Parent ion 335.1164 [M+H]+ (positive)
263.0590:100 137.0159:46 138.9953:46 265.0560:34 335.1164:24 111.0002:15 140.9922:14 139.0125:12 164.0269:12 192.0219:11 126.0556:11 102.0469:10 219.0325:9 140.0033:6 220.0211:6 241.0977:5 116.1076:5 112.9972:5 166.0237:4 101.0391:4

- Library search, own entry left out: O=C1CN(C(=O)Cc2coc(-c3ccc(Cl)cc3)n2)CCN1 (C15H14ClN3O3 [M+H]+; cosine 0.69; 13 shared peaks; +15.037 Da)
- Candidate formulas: C10H19ClN8OS (+0.1 ppm), C17H19ClN2O3 (+2.1 ppm), C17H19ClF4 (-6.0 ppm), C18H14N4O3 (+7.6 ppm), C20H15FN2O2 (-7.9 ppm); 82 CHNOPSFCl formulas within 10 ppm
- Which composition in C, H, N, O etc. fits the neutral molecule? C17H19ClN2O3
- Fragment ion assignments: 263.0590 C13H12ClN2O2+, 164.0269 C9H7ClN+, 111.0002 C6H4Cl+
- Index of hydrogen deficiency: 9
- Which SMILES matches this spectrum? CC1(C)COCCN1C(=O)Cc1coc(-c2ccc(Cl)cc2)n1
- Instrument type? Bruker timsTOF Pro 2
- Which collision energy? 20/40/60 eV combined
- CCS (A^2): 181.8
